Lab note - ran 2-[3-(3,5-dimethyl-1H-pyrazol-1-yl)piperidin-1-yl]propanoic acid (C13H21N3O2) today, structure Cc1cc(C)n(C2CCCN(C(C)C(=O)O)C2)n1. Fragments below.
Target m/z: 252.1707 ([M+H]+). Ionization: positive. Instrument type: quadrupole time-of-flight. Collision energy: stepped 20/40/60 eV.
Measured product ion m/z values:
above 30% of base peak: 156.103 [C8H14NO2+] | 5-30%: 252.171 [C13H22N3O2+] / 128.108 [C7H14NO+] / 110.097 [C7H12N+] / 83.074 [C5H9N+] | below 5%: 102.056 [C4H8NO2+] / 84.081 [C5H10N+] / 82.066 [C5H8N+]
